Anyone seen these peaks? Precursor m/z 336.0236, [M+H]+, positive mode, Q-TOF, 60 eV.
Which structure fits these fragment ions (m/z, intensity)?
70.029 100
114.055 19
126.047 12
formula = C15H14BrNO3
smiles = O=C(Oc1ccc2ccccc2c1Br)N1CCOCC1
name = 1-bromonaphthalen-2-yl morpholine-4-carboxylate
